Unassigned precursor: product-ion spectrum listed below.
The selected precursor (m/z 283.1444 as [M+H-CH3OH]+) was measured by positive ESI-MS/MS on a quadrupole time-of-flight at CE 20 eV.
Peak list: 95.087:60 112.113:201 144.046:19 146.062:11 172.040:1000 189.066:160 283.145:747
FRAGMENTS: 189.066 C10H9N2O2+; 172.040 C10H6NO2+; 112.113 C7H14N+
FORMULA: C18H22N2O3
RDBE: 9
GROUPS: amide; methoxy; benzene ring; pyridine
SMILES: COC1(CNC(=O)c2c[nH]c(=O)c3ccccc23)CCCCC1
